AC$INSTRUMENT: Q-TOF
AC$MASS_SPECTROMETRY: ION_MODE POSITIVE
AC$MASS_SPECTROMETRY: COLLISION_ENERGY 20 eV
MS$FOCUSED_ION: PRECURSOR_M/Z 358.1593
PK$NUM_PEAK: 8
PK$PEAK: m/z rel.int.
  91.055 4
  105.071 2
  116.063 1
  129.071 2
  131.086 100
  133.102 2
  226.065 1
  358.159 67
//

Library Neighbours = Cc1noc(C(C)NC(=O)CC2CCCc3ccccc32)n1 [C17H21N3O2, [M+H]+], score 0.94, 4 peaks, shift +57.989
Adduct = [M+H]+
Formula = C19H23N3O2S
Fragments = 131.086 C10H11+, 91.055 C7H7+
Smiles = O=S(=O)(c1cccnc1)N1CCN(Cc2ccccc2C2CC2)CC1
